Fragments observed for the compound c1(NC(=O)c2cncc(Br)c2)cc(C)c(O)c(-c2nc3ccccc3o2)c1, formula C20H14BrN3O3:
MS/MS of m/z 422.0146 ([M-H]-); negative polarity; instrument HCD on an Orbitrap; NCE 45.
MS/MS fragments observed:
TALL, > 30 %: [78.918]
MEDIUM, 5–30 %: [155.944 265.060]
SHORT, ≤ 5 %: [222.054]
